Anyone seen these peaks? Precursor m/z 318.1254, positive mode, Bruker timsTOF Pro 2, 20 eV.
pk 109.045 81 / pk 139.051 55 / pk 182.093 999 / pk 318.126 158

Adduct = [M+H]+
Candidate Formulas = C11H19F4N3OS (-1.2 ppm), C16H16FN3O3 (+1.7 ppm), C15H21ClFNO3 (-4.0 ppm), C16H19ClF3N (+7.3 ppm); 50 CHNOPSFCl formulas within 10 ppm
Formula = C16H16FN3O3
Fragments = 139.051 C6H7N2O2+, 109.045 C7H6F+
Smiles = O=C(Cc1ccccc1F)N1CCN(C(=O)c2ccon2)CC1
